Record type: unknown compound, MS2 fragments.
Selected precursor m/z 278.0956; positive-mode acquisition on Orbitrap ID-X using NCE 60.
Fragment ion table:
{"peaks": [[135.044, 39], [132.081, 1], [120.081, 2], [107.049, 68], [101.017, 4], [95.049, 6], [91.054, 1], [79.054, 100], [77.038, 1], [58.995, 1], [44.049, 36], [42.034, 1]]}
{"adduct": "[M+H]+", "formula": "C13H15N3O2S", "smiles": "Cc1nnc(CN(C)C(C(=O)O)c2ccccc2)s1", "name": "2-{methyl[(5-methyl-1,3,4-thiadiazol-2-yl)methyl]amino}-2-phenylacetic acid"}
